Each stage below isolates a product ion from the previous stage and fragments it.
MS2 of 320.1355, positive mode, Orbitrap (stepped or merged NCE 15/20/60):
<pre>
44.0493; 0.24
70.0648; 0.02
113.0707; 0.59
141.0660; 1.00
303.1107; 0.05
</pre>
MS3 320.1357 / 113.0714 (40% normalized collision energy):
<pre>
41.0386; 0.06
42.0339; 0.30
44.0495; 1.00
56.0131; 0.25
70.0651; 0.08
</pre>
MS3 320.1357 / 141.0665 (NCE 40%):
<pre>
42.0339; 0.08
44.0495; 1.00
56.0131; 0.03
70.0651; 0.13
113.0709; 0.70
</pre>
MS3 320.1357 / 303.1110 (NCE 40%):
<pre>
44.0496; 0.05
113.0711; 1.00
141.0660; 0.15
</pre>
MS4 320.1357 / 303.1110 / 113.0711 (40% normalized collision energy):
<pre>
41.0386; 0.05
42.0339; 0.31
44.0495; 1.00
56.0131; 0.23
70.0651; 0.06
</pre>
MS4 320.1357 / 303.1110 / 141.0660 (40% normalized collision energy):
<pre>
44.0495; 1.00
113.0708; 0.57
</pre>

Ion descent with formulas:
C14H18N5O4+, minus C9H9N3O3 gives C5H9N2O+
C14H18N5O4+, minus C8H9N3O2 gives C6H9N2O2+
C14H18N5O4+, minus H3N gives C14H15N4O4+, minus C9H6N2O3 gives C5H9N2O+
C14H18N5O4+, minus H3N gives C14H15N4O4+, minus C8H6N2O2 gives C6H9N2O2+
Precursor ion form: [M+H]+
What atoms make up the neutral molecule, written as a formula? C14H17N5O4
Best-matching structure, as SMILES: NC(=O)NC(=O)c1cccc(NC(=O)CN2CCCNC2=O)c1
